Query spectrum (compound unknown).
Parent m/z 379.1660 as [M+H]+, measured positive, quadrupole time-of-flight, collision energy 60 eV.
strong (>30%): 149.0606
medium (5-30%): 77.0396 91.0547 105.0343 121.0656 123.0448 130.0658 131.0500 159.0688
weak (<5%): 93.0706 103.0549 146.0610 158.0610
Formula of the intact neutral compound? C22H22N2O4
SMILES: CCN(Cc1ccc2c(c1)OCCO2)C(=O)Cn1ccc(=O)c2ccccc21
